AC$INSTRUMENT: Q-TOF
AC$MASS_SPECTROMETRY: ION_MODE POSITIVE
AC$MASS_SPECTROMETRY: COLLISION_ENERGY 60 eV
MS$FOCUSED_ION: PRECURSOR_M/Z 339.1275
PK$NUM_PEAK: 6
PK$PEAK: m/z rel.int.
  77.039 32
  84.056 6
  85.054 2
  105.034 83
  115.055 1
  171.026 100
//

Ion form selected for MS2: [M+H]+
Determine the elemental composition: C15H16F2N4O3
Structure, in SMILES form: Cn1ncnc1C1COCCN1Cc1cccc2c1OC(F)(F)O2
